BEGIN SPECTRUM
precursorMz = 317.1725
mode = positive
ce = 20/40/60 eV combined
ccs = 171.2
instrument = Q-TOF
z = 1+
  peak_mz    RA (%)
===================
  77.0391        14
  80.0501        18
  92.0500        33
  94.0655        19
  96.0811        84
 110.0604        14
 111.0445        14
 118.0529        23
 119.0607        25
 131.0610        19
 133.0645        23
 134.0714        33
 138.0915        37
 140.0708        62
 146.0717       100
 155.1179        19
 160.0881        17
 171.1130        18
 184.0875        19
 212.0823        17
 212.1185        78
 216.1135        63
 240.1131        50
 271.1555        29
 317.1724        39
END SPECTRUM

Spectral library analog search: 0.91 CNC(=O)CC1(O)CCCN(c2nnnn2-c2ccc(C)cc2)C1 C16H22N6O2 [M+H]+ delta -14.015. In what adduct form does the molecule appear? [M+H]+. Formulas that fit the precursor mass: C15H20N6O2 (+1.4 ppm), C14H24F4O3 (-3.0 ppm), C14H25ClN4O2 (-4.4 ppm), C9H25ClN6O4 (+8.4 ppm); 31 CHNOPSFCl formulas within 10 ppm. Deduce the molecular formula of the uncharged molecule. C15H20N6O2. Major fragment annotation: 171.1130 C8H15N2O2+; 155.1179 C8H15N2O+; 140.0708 C7H10NO2+; 138.0915 C8H12NO+; 96.0811 C6H10N+; 94.0655 C6H8N+; 92.0500 C6H6N+; 80.0501 C5H6N+. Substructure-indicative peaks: 77.0391 = phenyl. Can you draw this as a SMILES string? CNC(=O)CC1(O)CCCN(c2nnnn2-c2ccccc2)C1.
